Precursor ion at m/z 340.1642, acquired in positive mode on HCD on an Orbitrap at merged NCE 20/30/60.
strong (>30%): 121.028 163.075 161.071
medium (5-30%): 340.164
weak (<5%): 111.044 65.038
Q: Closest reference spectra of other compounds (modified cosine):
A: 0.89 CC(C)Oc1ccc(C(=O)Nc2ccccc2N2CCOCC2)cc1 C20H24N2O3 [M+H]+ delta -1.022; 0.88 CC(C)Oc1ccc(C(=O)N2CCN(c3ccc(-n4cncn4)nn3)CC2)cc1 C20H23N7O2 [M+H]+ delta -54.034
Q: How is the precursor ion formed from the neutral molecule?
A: [M+H]+
Q: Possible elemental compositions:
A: C14H22ClN7O (-1.5 ppm), C11H25N5O5S (-2.1 ppm), C9H22ClF4N7 (+2.3 ppm), C17H20F3N3O (+3.2 ppm), C19H21N3O3 (-4.0 ppm); 25 CHNOPSFCl formulas within 5 ppm
Q: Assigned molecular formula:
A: C19H21N3O3
Q: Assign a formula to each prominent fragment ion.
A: 163.075 C10H11O2+; 161.071 C9H9N2O+; 121.028 C7H5O2+
Q: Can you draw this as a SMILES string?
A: CC(C)Oc1ccc(C(=O)NCc2cc(-c3ccco3)n(C)n2)cc1
